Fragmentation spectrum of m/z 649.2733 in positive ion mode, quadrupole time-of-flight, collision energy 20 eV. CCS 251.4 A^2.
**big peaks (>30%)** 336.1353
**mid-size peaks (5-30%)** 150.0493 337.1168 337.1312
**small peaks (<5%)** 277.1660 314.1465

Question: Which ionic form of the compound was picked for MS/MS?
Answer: [2M+Na]+
Question: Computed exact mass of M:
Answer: 313.1426
Question: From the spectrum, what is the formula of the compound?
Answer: C17H19N3O3
